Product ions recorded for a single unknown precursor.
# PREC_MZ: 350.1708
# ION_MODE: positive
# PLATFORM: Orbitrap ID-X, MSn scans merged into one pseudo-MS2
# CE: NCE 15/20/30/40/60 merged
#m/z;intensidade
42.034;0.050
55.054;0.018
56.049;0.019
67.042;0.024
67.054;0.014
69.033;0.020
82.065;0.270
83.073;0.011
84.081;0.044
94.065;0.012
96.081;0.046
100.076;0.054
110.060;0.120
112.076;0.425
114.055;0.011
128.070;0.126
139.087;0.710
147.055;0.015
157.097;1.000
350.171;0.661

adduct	[M+H]+
formula	C17H23N3O5
name	methyl 2-[2-(3-carbamoyl-3-hydroxypiperidin-1-yl)-N-methylacetamido]benzoate
smiles	COC(=O)c1ccccc1N(C)C(=O)CN1CCCC(O)(C(N)=O)C1
